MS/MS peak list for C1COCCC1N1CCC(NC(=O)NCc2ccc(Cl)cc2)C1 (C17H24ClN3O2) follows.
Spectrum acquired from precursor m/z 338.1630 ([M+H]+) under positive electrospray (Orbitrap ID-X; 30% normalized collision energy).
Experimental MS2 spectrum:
70.065 2 C4H8N+
110.096 2 C7H12N+
154.123 10 C9H16NO+
171.149 100 C9H19N2O+
197.128 12 C10H17N2O2+
338.163 18 C17H25ClN3O2+
